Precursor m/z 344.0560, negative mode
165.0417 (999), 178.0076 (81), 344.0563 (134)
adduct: [M-H]-
formula: C15H12ClN5O3
smiles: NC(=O)Cn1ccc(NC(=O)c2cc(-c3cccc(Cl)c3)no2)n1
instrument: Bruker timsTOF Pro 2
collision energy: stepped 20/40/60 eV
ccs: 187.5
